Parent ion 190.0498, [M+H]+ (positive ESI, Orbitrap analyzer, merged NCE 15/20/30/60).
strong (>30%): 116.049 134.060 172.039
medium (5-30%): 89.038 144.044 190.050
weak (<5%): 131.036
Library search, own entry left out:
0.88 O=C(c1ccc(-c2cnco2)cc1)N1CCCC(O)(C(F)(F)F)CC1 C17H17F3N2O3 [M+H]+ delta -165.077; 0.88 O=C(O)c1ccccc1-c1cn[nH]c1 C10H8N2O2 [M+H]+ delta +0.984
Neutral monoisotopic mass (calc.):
189.0426
Possible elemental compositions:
C10H7NO3 (-0.4 ppm), C8H9F2NS (+0.8 ppm), C5H8ClN5O (+4.2 ppm)
Which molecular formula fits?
C10H7NO3
Product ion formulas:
172.039 C10H6NO2+; 144.044 C9H6NO+; 116.049 C8H6N+
Structure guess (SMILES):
O=C(O)c1ccc2cccnc2c1O
